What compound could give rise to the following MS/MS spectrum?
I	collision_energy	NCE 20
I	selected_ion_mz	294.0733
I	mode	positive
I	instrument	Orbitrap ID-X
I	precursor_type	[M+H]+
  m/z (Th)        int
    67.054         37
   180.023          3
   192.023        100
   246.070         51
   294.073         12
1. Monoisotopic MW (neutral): 293.0657
2. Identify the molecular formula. C13H15N3OS2
3. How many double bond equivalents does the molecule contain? 8
4. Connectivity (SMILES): CSCC1CCCN1C(=O)c1ncnc2sccc12
